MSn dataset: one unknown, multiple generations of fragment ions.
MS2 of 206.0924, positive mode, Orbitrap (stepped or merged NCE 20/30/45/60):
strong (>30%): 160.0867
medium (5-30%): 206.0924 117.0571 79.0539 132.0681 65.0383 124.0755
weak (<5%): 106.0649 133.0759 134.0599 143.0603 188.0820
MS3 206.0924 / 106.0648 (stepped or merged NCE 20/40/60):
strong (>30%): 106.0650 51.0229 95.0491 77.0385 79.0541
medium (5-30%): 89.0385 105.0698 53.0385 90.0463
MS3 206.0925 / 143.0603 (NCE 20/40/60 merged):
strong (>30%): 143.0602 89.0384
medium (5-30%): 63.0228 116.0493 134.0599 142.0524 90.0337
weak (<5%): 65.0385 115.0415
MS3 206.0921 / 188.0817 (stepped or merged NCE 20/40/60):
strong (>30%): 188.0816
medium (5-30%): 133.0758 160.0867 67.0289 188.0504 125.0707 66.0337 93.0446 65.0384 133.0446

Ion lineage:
C10H12N3O2+, minus CH5NO2 gives C9H7N2+
C10H12N3O2+, minus H2O gives C10H10N3O+
adduct: [M+H]+
formula: C10H11N3O2
smiles: Cc1cnc2c(c1)c(C)nn2CC(=O)O
